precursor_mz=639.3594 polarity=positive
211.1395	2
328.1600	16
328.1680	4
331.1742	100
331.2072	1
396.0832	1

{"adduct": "[2M+Na]+", "formula": "C15H24N4O3", "precursor_ion": "C30H48N8NaO6+", "fragments": "331.1742 C15H24N4NaO3+", "instrument": "Bruker timsTOF Pro 2", "collision_energy": "20 eV", "ccs": "252.7"}
